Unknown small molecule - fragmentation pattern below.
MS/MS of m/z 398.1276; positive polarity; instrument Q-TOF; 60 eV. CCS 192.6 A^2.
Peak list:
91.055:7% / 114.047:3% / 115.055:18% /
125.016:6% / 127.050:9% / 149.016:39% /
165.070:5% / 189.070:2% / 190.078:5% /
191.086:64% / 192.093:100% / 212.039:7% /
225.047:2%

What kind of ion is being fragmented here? [M+H]+. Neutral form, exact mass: 397.1193. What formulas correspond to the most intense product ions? 212.039 C14H9Cl+; 192.093 C15H12+; 191.086 C15H11+; 149.016 C9H6Cl+; 127.050 C5H7N2O2+; 125.016 C7H6Cl+; 115.055 C9H7+; 91.055 C7H7+. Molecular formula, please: C21H20ClN3O3. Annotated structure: N1(CC(=O)N2Cc3cc(Cl)ccc3CC2c2ccccc2)CC(=O)N(C)C1=O.
